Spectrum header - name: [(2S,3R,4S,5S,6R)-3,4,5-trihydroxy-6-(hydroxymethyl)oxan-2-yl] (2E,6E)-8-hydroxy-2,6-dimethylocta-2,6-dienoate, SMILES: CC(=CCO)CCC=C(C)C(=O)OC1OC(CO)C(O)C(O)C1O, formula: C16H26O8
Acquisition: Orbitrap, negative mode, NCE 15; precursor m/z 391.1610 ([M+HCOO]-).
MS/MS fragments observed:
44.9978:50[CHO2-] 183.1024:100[C10H15O3-] 207.0509:10[C7H11O7-] 345.1542:22[C16H25O8-] 391.1604:10
